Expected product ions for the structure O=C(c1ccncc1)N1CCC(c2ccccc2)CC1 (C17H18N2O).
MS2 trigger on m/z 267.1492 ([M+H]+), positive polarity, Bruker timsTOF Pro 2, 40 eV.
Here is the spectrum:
80.050:100 91.055:6 94.066:10 108.045:8 123.056:10 160.113:6 239.155:10 267.150:21
